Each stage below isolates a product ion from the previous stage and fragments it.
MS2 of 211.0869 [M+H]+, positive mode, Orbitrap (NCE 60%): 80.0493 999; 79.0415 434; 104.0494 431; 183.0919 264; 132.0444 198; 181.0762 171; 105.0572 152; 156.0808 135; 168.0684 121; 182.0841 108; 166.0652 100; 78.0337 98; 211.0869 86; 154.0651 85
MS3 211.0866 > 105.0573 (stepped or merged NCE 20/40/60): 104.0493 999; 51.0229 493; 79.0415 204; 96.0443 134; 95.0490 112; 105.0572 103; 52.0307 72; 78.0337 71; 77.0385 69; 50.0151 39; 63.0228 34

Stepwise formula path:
C13H11N2O+ -(C6H4NO)-> C7H7N+
formula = C13H10N2O
smiles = O=C(C=Cc1cccnc1)c1ccncc1
